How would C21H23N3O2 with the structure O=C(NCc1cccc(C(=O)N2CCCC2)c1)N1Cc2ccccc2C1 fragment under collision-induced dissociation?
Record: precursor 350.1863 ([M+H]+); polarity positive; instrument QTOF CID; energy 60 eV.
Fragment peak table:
Dominant, above 30% of base peak: 91.055 [C7H7+], 93.070 [C7H9+], 118.065 [C8H8N+], 119.050 [C8H7O+], 120.081 [C8H10N+]
Intermediate, 5-30%: 77.039 [C6H5+], 89.039 [C7H5+], 117.057 [C8H7N+], 132.045 [C8H6NO+], 146.060 [C9H8NO+], 160.040 [C9H6NO2+]
Minor, below 5%: 65.039
